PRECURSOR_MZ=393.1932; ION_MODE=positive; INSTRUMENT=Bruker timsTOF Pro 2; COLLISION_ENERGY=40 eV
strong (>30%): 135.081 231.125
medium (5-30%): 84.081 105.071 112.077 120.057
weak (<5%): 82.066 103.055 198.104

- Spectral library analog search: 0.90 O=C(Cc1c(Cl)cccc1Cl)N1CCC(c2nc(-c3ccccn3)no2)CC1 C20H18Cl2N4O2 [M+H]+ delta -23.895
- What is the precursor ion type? [M+H]+
- Possible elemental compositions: C19H31ClF2N2S (-1.4 ppm), C13H26FN8O3P (+2.5 ppm), C22H24N4O3 (+2.8 ppm), C14H29ClN8OS (-3.7 ppm); 87 CHNOPSFCl formulas within 10 ppm
- What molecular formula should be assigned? C22H24N4O3
- What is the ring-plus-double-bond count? 13
- Translate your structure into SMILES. COc1cccc(C(C)C(=O)N2CCC(c3nc(-c4ccccn4)no3)CC2)c1
